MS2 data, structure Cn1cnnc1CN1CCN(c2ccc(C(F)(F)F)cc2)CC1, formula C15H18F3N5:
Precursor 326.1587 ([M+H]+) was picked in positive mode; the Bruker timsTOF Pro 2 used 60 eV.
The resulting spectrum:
mz[70.0656] = 15
mz[130.0651] = 8
mz[145.0265] = 75
mz[172.0373] = 100
mz[173.0365] = 22
mz[200.0688] = 25
mz[213.0635] = 12
mz[228.0867] = 18
CCS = 170.9
